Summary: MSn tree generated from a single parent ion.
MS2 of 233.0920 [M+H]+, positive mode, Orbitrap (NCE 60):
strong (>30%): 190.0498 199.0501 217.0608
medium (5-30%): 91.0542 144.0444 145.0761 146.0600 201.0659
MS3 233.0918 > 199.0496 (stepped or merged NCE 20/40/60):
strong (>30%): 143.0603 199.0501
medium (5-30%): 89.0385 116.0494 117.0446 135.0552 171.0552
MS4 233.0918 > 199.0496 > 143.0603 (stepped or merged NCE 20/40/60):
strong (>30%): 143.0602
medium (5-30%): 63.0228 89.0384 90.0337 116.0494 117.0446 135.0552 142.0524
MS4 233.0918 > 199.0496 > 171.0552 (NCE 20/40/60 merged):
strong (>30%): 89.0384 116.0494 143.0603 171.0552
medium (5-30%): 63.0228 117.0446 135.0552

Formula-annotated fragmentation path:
C12H13N2O3+ -(CH6O)-> C11H7N2O2+ -(C2O2)-> C9H7N2+
C12H13N2O3+ -(CH6O)-> C11H7N2O2+ -(CO)-> C10H7N2O+
{"formula": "C12H12N2O3", "smiles": "COc1ccc(C(=O)O)cc1-c1ccnn1C"}
